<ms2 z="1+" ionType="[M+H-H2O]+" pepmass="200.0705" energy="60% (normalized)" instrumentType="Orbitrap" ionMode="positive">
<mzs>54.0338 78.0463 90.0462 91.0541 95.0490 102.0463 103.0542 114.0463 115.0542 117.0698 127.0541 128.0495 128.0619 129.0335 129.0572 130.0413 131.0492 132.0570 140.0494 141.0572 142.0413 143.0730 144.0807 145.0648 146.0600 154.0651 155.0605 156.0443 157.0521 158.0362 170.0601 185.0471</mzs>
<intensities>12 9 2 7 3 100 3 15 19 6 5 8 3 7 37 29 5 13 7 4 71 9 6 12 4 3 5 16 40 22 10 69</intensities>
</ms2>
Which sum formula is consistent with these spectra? C12H11NO3
Main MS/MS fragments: 185.0471 C11H7NO2+, 170.0601 C11H8NO+, 157.0521 C10H7NO+, 156.0443 C10H6NO+, 143.0730 C10H9N+, 142.0413 C10H6O+, 129.0572 C9H7N+, 78.0463 C6H6+
SMILES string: c1cccc(-c2c[nH]cc2C(=O)O)c1OC
